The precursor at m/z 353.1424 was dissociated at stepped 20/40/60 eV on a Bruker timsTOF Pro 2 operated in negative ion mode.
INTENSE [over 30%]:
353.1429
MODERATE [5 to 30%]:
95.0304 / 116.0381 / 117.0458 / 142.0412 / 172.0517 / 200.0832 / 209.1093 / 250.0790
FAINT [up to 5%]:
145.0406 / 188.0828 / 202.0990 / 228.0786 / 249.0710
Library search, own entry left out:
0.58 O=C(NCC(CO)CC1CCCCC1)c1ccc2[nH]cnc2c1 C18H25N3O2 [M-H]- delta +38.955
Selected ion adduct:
[M-H]-
How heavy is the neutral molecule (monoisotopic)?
354.1492
Formula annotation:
C19H19FN4O2
Precursor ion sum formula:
C19H18FN4O2-
Main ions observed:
209.1093 C11H14FN2O-; 200.0832 C11H10N3O-; 142.0412 C8H4N3-; 116.0381 C7H4N2-; 95.0304 C6H4F-
For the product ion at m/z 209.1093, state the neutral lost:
C8H4N2O
IHD?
12
Functional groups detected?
amide, benzene ring, imidazole, aryl fluoride
Annotated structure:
CCN(CC(=O)NCc1ccc(F)cc1)C(=O)c1ccc2[nH]cnc2c1
